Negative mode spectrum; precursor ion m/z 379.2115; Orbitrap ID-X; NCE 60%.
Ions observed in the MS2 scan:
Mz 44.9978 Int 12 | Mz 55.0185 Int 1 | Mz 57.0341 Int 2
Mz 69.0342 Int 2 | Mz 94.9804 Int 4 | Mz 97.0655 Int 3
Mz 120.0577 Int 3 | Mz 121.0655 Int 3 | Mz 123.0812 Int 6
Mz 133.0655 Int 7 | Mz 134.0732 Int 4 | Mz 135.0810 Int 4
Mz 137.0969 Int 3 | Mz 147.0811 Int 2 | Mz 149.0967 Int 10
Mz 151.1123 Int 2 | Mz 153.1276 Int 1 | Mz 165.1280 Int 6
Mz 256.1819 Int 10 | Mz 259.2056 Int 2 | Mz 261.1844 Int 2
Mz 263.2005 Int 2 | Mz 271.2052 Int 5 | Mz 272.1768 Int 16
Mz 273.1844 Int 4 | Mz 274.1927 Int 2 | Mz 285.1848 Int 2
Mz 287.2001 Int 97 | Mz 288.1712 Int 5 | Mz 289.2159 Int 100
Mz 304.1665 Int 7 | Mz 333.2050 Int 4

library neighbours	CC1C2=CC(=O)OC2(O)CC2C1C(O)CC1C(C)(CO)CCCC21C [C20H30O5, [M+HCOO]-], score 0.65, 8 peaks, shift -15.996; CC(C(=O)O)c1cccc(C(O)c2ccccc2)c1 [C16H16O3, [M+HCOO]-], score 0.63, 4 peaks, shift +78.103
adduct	[M+HCOO]-
formula	C20H30O4
class	Naphthofurans
groups	lactone; alcohol
smiles	CC1C2=CC(=O)OC2(O)CC2C1CCC1C(C)(C)CCC(O)C21C
name	1,10a-dihydroxy-4,4,7,11b-tetramethyl-1,2,3,4a,5,6,6a,7,11,11a-decahydronaphtho[2,1-f][1]benzofuran-9-one
